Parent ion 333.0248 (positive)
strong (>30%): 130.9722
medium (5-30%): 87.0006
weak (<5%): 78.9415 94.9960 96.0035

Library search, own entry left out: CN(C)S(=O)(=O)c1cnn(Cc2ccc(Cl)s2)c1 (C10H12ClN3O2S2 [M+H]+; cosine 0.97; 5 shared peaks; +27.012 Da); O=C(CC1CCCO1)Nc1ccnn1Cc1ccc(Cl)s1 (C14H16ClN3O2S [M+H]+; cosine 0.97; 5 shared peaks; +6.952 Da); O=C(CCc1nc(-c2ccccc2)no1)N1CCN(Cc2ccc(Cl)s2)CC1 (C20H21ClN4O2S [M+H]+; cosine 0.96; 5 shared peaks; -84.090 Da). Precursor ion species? [M+H]+. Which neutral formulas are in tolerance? C11H13ClN4O2S2 (+2.0 ppm), C11H13ClF3O4P (-5.1 ppm), C13H11ClF2N2O2S (-6.8 ppm); 110 CHNOPSFCl formulas within 10 ppm. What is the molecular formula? C11H13ClN4O2S2. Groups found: sulfonamide, thiophene, aryl chloride. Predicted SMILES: O=S(=O)(NCc1cn(Cc2ccc(Cl)s2)nn1)C1CC1. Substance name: N-({1-[(5-chlorothiophen-2-yl)methyl]-1H-1,2,3-triazol-4-yl}methyl)cyclopropanesulfonamide. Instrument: Bruker timsTOF Pro 2. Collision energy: 60 eV. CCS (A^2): 175.2.
